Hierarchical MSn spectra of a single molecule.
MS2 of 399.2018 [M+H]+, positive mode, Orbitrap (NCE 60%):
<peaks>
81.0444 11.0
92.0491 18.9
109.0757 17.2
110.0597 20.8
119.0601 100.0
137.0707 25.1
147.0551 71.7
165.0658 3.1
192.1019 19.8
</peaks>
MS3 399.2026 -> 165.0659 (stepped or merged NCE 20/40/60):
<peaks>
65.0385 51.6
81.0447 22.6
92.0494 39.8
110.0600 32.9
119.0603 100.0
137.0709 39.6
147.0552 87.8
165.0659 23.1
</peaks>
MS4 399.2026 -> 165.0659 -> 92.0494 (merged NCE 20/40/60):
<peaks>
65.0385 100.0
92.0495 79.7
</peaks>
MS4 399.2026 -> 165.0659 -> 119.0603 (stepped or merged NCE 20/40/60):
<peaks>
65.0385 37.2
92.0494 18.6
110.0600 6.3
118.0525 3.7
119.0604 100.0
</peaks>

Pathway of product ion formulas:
C21H27N4O4+ -(C13H18N2O2)-> C8H9N2O2+ -(C2H3NO2)-> C6H6N+
C21H27N4O4+ -(C13H18N2O2)-> C8H9N2O2+ -(CH2O2)-> C7H7N2+
Question: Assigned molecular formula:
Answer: C21H26N4O4
Question: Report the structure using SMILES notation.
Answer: COC(=O)c1ccc(N2CCN(C(=O)c3cn[nH]c3C3CCCO3)C(C)C2)cc1
